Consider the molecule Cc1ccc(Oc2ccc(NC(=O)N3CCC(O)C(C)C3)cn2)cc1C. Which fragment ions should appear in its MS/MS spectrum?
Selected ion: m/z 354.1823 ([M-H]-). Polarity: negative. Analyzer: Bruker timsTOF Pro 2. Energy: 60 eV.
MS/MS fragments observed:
#mass/charge	I (%)
83.0499	19
91.0289	20
108.0320	100
112.0770	6
134.0126	16
135.0192	48
169.0765	7
184.0735	5
CCS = 211.6
